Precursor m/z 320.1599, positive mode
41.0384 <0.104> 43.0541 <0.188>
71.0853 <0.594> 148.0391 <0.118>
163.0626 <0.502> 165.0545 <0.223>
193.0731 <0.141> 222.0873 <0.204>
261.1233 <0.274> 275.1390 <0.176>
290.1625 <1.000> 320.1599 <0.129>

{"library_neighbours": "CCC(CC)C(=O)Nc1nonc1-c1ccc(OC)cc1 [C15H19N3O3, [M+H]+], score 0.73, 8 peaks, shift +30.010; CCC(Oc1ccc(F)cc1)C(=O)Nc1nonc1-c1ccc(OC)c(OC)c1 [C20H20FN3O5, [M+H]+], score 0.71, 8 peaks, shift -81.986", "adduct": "[M+H]+", "formula": "C16H21N3O4", "smiles": "CCC(CC)C(=O)Nc1nonc1-c1ccc(OC)c(OC)c1", "name": "N-[4-(3,4-dimethoxyphenyl)-1,2,5-oxadiazol-3-yl]-2-ethylbutanamide", "instrument": "Orbitrap ID-X", "collision_energy": "merged NCE 20/30/60"}
